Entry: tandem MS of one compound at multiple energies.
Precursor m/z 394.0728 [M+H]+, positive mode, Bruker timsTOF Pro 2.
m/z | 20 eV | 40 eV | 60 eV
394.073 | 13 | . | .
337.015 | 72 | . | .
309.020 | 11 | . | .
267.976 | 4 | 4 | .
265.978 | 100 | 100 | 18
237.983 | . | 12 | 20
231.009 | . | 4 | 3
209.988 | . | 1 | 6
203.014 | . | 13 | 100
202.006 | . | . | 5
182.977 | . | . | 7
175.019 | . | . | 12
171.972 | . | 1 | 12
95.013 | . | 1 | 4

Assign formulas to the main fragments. 337.015 C15H11Cl2N2O3+; 309.020 C14H11Cl2N2O2+; 265.978 C12H6Cl2NO2+; 237.983 C11H6Cl2NO+
Give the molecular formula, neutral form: C18H17Cl2N3O3
Best-matching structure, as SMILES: CN(CC(=O)NC1CC1)C(=O)c1ccc(Oc2cccc(Cl)c2Cl)nc1
